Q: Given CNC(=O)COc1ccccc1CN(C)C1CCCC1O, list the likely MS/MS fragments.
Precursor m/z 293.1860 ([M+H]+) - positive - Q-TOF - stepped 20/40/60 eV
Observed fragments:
293.187:100[C16H25N2O3+] 275.176:4[C16H23N2O2+] 178.087:65[C10H12NO2+] 150.092:4[C9H12NO+] 147.044:2[C9H7O2+] 121.065:7[C8H9O+] 109.065:3[C7H9O+] 107.050:36[C7H7O+] 98.097:4[C6H12N+] 91.055:9[C7H7+] 79.055:3[C6H7+] 77.039:5[C6H5+] 72.045:6[C3H6NO+]
